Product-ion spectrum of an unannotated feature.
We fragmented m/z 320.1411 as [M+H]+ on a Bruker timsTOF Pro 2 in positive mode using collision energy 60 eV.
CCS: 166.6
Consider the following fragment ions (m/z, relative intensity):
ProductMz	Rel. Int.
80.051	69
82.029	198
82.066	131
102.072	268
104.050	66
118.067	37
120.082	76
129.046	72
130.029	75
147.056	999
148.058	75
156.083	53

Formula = C16H18FN3O3
Smiles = O=C(CCn1cnc2ccccc2c1=O)N1CC(F)CC1CO
